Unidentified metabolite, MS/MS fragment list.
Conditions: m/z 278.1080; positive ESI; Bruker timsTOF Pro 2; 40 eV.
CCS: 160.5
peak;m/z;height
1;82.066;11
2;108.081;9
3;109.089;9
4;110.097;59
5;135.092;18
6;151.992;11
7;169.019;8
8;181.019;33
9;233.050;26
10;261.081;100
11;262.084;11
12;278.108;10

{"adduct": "[M+H]+", "formula": "C12H15N5OS", "smiles": "c1cc(-c2nnc(N3CCCC34CCNC4)s2)no1"}
